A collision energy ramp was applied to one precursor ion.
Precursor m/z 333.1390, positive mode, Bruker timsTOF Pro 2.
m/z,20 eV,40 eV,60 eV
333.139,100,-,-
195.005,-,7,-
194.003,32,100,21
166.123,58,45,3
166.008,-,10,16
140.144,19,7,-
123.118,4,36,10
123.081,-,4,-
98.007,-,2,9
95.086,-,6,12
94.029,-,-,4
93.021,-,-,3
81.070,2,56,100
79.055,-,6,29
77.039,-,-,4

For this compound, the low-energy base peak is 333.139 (C16H21N4O2S+) and the high-energy base peak is 81.070 (C6H9+).
- Which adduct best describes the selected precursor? [M+H]+
- Which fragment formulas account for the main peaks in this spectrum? 194.003 C7H4N3O2S+, 166.123 C10H16NO+, 166.008 C6H4N3OS+, 140.144 C9H18N+, 123.118 C9H15+, 95.086 C7H11+, 81.070 C6H9+, 79.055 C6H7+
- MolecularFormula: C16H20N4O2S
- SMILES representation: CC1CC2CCCCC2N1C(=O)Nc1nnc(-c2ccco2)s1
